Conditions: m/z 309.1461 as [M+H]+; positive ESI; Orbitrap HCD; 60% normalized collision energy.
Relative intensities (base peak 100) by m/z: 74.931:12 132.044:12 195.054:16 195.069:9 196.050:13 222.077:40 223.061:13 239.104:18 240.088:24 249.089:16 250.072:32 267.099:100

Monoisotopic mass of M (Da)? 308.1386. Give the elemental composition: C16H16N6O. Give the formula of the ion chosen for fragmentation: C16H17N6O+. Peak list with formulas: 267.099 C13H11N6O+; 250.072 C13H8N5O+; 249.089 C13H9N6+; 239.104 C12H11N6+; 222.077 C12H8N5+. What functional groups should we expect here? phenol; benzene ring; indole; pyrazole; pyrimidine. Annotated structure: CC(C)n1nc(-c2cc3cc(O)ccc3[nH]2)c2c(N)ncnc21.
